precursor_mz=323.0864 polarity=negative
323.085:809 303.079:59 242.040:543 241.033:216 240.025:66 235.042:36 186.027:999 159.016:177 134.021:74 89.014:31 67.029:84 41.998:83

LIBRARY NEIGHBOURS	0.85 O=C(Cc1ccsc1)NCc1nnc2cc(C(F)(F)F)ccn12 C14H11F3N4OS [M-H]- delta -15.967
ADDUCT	[M-H]-
FORMULA	C13H11F3N6O
FRAGMENTS	303.079 C13H9F2N6O-, 186.027 C7H3F3N3-, 89.014 C5HN2-, 67.029 C3H3N2-, 41.998 CNO-
NEUTRAL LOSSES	FH (hydrogen fluoride) to 303.079
DIAGNOSTIC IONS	41.998 = cyanate
SMILES	O=C(Cn1ccnc1)NCc1nnc2cc(C(F)(F)F)ccn12
INSTRUMENT	Orbitrap ID-X
COLLISION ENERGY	NCE 20/30/60 merged
